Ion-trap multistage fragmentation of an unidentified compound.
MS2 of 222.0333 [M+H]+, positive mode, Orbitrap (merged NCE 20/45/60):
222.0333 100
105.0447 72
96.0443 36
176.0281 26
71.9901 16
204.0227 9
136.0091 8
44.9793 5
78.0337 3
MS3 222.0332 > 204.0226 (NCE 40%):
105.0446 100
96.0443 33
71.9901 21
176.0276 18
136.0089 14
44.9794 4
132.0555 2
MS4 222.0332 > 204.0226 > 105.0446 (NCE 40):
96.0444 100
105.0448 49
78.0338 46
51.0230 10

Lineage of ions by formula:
C9H8N3O2S+ -(H2O)-> C9H6N3OS+
{"formula": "C9H7N3O2S", "smiles": "O=C(O)c1csc(Nc2ccccn2)n1"}
